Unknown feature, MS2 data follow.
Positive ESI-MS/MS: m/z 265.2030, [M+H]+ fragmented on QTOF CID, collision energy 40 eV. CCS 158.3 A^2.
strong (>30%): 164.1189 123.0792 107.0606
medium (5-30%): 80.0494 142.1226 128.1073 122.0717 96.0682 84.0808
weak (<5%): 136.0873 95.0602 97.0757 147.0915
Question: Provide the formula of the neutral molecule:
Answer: C14H24N4O
Question: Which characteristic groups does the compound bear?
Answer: tertiary amine, aniline nitrogen, morpholine
Question: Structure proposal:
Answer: Cc1cnc(C)c(NCC(C)N2CCOCC2C)n1
